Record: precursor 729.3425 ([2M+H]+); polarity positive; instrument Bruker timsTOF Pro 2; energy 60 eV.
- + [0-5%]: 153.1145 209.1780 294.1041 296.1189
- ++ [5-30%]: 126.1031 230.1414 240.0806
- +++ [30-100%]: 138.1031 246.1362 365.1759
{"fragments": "230.1414 C12H16N5+, 138.1031 C7H12N3+, 126.1031 C6H12N3+", "formula": "C16H24N6O2S", "smiles": "CC(C)c1nnc(CNc2ccc(S(=O)(=O)N3CCCC3)cn2)n1C"}
